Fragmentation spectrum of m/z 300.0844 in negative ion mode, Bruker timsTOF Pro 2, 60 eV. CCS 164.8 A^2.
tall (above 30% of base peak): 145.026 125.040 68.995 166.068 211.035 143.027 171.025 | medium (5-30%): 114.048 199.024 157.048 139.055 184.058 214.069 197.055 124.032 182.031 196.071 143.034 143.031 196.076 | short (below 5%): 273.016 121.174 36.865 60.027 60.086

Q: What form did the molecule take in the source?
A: [M-H]-
Q: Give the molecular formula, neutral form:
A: C14H14F3NO3
Q: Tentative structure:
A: c1(C2CC2C(=O)N(C)CC(=O)O)ccccc1C(F)(F)F
Q: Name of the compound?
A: 2-(N-methyl-1-{2-[2-(trifluoromethyl)phenyl]cyclopropyl}formamido)acetic acid
